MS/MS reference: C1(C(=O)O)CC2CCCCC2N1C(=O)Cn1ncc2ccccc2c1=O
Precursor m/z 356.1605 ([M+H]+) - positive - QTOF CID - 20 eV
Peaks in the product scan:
|m/z|Int.|
|---:|---:|
|356.1619|3|
|187.0511|100|
|170.1184|11|
|159.0560|21|
Ion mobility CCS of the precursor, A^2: 181.6
